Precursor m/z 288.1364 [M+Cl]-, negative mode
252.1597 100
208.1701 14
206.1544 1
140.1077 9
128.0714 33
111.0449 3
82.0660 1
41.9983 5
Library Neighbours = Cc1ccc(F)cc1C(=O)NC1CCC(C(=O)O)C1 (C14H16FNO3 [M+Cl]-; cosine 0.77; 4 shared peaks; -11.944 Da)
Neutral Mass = 253.1678
Candidate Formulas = C9H24ClN5O (+0.2 ppm), C8H24N5O2P (+0.9 ppm), C14H23NO3 (-3.1 ppm); 5 CHNOPSFCl formulas within 5 ppm
Formula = C14H23NO3
Fragments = 252.1597 C14H22NO3-, 208.1701 C13H22NO-, 128.0714 C6H10NO2-
Smiles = C1CCCCC(C(=O)NC2CCC(C(=O)O)C2)C1
Instrument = Orbitrap ID-X, MSn scans merged into one pseudo-MS2
Collision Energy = stepped or merged NCE 15/20/40/60
